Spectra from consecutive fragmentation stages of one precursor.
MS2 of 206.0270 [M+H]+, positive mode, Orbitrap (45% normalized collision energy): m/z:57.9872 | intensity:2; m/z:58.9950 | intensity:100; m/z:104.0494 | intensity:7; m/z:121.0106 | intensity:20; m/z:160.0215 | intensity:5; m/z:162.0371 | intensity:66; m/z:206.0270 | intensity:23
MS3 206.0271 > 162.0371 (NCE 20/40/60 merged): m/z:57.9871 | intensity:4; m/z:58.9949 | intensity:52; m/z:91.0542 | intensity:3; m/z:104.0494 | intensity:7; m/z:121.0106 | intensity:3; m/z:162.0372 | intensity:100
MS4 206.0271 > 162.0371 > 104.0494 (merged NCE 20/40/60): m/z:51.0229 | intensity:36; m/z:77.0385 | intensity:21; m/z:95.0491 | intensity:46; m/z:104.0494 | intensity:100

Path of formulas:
C10H8NO2S+ -(CO2)-> C9H8NS+ -(C2H2S)-> C7H6N+
{"formula": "C10H7NO2S", "smiles": "O=C(O)c1cnc(-c2ccccc2)s1"}
